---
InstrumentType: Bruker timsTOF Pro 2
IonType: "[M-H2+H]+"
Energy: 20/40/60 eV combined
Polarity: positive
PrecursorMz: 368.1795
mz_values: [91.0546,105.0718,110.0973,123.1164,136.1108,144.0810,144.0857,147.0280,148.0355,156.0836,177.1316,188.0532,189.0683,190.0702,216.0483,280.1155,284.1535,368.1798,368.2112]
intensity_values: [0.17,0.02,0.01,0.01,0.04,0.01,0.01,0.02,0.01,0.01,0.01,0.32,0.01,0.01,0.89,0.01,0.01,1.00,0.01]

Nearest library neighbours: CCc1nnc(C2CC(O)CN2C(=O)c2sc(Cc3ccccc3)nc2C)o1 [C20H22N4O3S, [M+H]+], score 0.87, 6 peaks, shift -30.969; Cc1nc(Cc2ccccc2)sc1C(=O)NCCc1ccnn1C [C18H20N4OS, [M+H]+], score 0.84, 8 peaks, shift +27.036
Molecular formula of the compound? C21H27N3OS
Major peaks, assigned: 216.0483 C12H10NOS+, 188.0532 C11H10NS+, 136.1108 C9H14N+, 91.0546 C7H7+
Is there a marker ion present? 91.0546 = benzyl/tropylium
Assigned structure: Cc1nc(Cc2ccccc2)sc1C(=O)N1CCC2(CCCN2C)CC1
What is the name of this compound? 8-(2-benzyl-4-methyl-1,3-thiazole-5-carbonyl)-1-methyl-1,8-diazaspiro[4.5]decane
